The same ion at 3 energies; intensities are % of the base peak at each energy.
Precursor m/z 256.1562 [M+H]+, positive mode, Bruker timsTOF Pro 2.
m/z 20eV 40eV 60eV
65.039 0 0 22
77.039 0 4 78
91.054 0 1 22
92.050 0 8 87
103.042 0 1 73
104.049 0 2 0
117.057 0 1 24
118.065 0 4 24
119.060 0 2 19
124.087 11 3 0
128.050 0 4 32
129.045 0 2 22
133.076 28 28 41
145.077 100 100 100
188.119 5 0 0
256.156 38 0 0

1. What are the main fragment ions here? 145.077 C9H9N2+; 133.076 C8H9N2+; 129.045 C8H5N2+; 128.050 C9H6N+; 124.087 C6H10N3+; 119.060 C7H7N2+; 77.039 C6H5+
2. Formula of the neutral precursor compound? C14H17N5
3. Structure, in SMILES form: n1c(CNCCn2cccn2)n(C)c2ccccc12
4. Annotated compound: [(1-methyl-1H-1,3-benzodiazol-2-yl)methyl][2-(1H-pyrazol-1-yl)ethyl]amine
